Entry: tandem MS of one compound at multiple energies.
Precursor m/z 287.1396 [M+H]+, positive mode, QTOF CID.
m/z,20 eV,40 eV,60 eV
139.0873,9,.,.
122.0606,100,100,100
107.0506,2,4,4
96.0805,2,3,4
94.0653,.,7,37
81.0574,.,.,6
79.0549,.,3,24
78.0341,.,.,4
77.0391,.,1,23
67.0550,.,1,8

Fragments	122.0606 C7H8NO+; 94.0653 C6H8N+; 79.0549 C6H7+; 77.0391 C6H5+
Formula	C16H18N2O3
Smiles	Cc1ccc(C(=O)NC(CC(=O)O)c2ccccc2)n1C
